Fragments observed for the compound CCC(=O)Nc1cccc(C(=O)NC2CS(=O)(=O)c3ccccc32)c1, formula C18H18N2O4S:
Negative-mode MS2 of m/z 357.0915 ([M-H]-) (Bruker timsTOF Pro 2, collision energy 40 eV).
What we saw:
134.060 100 = C8H8NO-; 148.076 80 = C9H10NO-; 190.087 60 = C11H12NO2-; 237.103 40 = C15H13N2O-; 293.131 38 = C18H17N2O2-; 263.119 25 = C17H15N2O-; 135.056 20 = C7H7N2O-; 92.051 19 = C6H6N-; 168.082 19; 119.050 18 = C8H7O-; 116.050 17 = C8H6N-; 144.045 12 = C9H6NO-
